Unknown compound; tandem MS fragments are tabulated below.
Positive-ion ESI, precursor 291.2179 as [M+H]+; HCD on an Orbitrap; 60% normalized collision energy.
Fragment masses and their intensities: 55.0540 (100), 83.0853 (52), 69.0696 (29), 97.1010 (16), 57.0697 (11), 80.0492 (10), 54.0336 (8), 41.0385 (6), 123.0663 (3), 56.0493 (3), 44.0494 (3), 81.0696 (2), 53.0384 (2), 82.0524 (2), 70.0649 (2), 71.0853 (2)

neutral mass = 290.2107
precursor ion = C16H27N4O+
fragments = 83.0853 C6H11+, 69.0696 C5H9+, 55.0540 C4H7+
diagnostic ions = 57.0697 = butyl cation
formula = C16H26N4O
rdbe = 6
groups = amide
smiles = CCC(C(=O)N1CCn2nncc2C1)C1CCC(C)CC1
